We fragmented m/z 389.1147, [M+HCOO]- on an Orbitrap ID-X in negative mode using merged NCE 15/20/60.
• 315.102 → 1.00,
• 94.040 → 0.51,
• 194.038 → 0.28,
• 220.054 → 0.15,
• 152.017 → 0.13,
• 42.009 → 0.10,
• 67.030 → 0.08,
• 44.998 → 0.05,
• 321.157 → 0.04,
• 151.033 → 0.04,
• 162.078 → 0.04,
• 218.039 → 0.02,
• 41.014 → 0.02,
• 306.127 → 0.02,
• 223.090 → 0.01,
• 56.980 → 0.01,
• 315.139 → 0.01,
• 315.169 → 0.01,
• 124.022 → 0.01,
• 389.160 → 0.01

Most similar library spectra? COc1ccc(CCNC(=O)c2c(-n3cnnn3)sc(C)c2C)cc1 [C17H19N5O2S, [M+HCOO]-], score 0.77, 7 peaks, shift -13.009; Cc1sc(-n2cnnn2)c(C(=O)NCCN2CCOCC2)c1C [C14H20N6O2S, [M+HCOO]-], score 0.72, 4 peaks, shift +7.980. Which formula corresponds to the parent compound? C14H16N8OS. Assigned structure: C(CNc1ncccn1)NC(=O)c1c(-n2cnnn2)sc(C)c1C.
